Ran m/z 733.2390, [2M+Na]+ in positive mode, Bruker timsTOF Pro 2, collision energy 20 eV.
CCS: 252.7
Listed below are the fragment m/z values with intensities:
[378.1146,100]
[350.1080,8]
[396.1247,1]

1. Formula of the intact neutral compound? C18H15F2N5O
